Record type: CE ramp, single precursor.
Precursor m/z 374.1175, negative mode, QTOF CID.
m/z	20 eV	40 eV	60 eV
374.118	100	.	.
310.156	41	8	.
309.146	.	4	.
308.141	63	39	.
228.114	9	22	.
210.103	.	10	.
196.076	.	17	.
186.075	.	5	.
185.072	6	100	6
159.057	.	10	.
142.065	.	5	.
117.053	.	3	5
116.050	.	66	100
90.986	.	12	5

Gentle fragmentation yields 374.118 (C18H20N3O4S-) as the main ion, while stronger fragmentation makes 116.050 (C8H6N-) the main ion.
{"adduct": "[M-H]-", "fragments": "310.156 C18H20N3O2-; 308.141 C18H18N3O2-; 228.114 C13H14N3O-; 185.072 C11H9N2O-; 159.057 C9H7N2O-; 116.050 C8H6N-; 90.986 C2H3O2S-", "formula": "C18H21N3O4S", "smiles": "O=C(c1cc2ccccc2[nH]1)N1CCN(C(=O)C2CCS(=O)(=O)C2)CC1"}
